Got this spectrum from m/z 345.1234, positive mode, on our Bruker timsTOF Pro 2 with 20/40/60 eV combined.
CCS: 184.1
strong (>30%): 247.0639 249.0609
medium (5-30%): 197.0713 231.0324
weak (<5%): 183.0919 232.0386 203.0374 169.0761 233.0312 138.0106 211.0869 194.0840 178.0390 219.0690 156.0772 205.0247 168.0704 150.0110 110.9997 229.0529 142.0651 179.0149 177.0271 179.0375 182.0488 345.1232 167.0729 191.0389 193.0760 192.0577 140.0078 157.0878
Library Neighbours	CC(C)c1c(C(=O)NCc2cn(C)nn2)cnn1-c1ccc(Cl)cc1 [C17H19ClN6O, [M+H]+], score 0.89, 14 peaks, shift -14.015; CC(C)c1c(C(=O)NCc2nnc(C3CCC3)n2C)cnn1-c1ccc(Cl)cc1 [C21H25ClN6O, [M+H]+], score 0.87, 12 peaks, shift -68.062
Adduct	[M+H]+
Formula	C16H17ClN6O
Smiles	CC(C)c1c(C(=O)NCc2nnc[nH]2)cnn1-c1ccccc1Cl
